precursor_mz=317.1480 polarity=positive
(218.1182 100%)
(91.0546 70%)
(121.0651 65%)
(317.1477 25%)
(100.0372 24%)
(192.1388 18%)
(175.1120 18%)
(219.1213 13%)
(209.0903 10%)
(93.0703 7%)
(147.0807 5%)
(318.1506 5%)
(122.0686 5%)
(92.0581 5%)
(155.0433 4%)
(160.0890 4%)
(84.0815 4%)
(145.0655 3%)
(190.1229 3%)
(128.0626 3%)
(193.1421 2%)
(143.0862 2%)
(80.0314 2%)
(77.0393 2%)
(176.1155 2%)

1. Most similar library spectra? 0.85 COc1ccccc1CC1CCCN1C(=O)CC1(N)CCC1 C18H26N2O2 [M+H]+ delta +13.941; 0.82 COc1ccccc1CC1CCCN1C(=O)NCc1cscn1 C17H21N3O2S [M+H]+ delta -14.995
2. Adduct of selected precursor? [M+H]+
3. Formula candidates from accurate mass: C8H19F3N8S (+0.6 ppm), C11H25ClN2O6 (+1.9 ppm), C15H19F3N2O2 (+2.7 ppm), C9H22ClFN6O3 (-5.9 ppm), C12H23F3N2O2S (-7.9 ppm); 42 CHNOPSFCl formulas within 10 ppm
4. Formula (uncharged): C15H19F3N2O2
5. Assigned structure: COc1ccccc1CC1CCCN1C(=O)NCC(F)(F)F
6. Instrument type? Bruker timsTOF Pro 2
7. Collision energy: stepped 20/40/60 eV
8. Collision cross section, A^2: 166.7
